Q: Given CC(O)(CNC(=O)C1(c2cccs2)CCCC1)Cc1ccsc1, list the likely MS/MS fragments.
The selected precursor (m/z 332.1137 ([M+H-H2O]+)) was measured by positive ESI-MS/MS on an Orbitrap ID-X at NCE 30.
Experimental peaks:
strong (>30%): 151.0575 137.0419
medium (5-30%): 208.0795
weak (<5%): 332.1155 209.0267
